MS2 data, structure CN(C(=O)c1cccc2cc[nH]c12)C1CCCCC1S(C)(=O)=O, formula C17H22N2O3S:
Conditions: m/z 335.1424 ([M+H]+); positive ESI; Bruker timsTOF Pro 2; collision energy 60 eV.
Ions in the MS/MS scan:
| mz | Relative | Ion |
| :-: | :-: | :-: |
| 116.050 | 100 | C8H6N+ |
| 144.045 | 23 | C9H6NO+ |
| 89.040 | 12 |  |
CCS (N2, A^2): 174.0
